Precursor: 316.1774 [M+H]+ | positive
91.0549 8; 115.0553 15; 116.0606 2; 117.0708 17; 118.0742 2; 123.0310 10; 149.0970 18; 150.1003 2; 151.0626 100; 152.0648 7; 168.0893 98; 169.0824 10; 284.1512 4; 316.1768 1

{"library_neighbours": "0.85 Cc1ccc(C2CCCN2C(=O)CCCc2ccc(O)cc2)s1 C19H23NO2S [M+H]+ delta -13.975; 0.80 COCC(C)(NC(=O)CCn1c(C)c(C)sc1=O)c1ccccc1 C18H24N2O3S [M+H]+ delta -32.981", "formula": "C16H21N5O2", "fragments": "284.1512 C15H18N5O+; 168.0893 C6H10N5O+; 151.0626 C6H7N4O+; 149.0970 C10H13O+; 123.0310 C4H3N4O+; 117.0708 C9H9+; 115.0553 C9H7+", "smiles": "COCC(C)(NC(=O)c1nc2n(n1)CCCN2)c1ccccc1", "instrument": "Bruker timsTOF Pro 2", "collision_energy": "stepped 20/40/60 eV", "ccs": "177.0"}
